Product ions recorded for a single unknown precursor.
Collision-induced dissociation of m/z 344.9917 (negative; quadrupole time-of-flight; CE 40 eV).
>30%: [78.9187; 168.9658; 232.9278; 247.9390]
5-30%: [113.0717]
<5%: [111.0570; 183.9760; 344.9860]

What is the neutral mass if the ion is [M-H]-? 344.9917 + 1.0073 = 345.9990 Da.
The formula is C12H15BrN2O3S (+0.9 ppm, RDBE 6).
Diagnostic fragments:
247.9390 C7H7BrNO2S-, loss of C5H7NO
232.9278 C7H6BrO2S-, loss of C5H8N2O
168.9658 C7H6Br-, loss of C5H8N2O3S
113.0717 C5H9N2O-, loss of C7H5BrO2S
78.9187 Br-, loss of C12H14N2O3S; bromide
Our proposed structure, C=CCNC(=O)CNS(=O)(=O)c1ccc(Br)cc1C, matches the formula C12H15BrN2O3S.
